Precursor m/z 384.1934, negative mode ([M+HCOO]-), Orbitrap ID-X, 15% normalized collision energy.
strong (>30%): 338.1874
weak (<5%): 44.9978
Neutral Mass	339.1947
Formula	C20H25N3O2
Precursor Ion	C21H26N3O4-
Name	N-(4-ETHYLPHENYL)-6-OXO-1-[2-(PYRROLIDIN-1-YL)ETHYL]-1,6-DIHYDROPYRIDINE-3-CARBOXAMIDE
Smiles	CCc1ccc(NC(=O)c2ccc(=O)n(CCN3CCCC3)c2)cc1
